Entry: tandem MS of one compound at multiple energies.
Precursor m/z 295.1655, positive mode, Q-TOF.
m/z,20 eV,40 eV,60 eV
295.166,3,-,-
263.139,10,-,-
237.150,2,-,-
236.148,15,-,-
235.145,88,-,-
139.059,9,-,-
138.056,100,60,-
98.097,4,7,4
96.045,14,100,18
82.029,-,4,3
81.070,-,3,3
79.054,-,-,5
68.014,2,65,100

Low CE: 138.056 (C7H8NO2+) most intense. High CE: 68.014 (C3H2NO+) most intense.
adduct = [M+H]+
formula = C15H22N2O4
smiles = CCc1noc(C)c1C(=O)NC1(C(=O)OC)CCCCC1
